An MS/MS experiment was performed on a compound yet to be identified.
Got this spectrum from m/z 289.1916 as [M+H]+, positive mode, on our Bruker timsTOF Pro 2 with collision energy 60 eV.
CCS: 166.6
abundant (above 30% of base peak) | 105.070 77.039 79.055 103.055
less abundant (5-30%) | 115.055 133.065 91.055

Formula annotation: C17H24N2O2
What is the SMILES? C(C(N)=O)C1CCCN(C(=O)c2ccccc2CC)CC1
